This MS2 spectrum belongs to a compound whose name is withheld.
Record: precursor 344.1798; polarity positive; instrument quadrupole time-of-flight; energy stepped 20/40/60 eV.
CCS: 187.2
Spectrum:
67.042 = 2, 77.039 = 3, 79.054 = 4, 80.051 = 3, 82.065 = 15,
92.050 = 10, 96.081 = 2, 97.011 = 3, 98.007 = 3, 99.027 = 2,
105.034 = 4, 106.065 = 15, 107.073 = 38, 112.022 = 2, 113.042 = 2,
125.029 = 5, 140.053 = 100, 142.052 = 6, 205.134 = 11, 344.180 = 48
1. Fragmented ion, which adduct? [M+H]+
2. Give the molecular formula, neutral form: C19H25N3OS
3. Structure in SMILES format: CC(C)c1ncc(CN2CCC(NC(=O)c3ccccc3)CC2)s1
